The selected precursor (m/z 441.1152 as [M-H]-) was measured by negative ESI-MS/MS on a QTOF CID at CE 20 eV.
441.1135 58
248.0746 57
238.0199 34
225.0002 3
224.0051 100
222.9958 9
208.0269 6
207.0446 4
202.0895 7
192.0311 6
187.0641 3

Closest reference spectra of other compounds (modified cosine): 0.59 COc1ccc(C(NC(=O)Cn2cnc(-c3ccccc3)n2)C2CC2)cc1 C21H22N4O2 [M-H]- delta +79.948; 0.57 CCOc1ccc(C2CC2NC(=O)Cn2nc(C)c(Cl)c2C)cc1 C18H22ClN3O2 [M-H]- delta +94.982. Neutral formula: C22H23ClN4O2S. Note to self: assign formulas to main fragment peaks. 248.0746 C13H14NO2S-, 238.0199 C10H9ClN3S-, 224.0051 C9H7ClN3S-. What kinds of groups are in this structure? amide, methoxy, thioether, benzene ring, aryl chloride. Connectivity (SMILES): COc1ccc(C(NC(=O)CSc2nnc(-c3ccc(Cl)cc3)n2C)C2CC2)cc1.
